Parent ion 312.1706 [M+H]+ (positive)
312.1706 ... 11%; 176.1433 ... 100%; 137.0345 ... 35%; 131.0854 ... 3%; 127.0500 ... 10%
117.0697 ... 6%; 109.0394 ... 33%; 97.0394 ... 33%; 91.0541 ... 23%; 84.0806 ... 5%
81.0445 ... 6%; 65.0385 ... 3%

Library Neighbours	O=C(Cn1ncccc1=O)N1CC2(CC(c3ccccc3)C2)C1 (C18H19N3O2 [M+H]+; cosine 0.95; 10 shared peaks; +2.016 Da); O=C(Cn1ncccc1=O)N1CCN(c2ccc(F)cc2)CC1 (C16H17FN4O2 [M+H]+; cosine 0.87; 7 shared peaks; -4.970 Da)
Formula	C18H21N3O2
Precursor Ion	C18H22N3O2+
Fragments	176.1433 C12H18N+; 137.0345 C6H5N2O2+; 109.0394 C5H5N2O+
Diagnostic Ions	91.0541 = benzyl/tropylium; 84.0806 = tetrahydropyridinium (piperidine type)
Smiles	O=C(Cn1ncccc1=O)N1CCC(Cc2ccccc2)CC1
Instrument	Orbitrap ID-X, MSn scans merged into one pseudo-MS2
Collision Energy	stepped or merged NCE 15/20/40/60
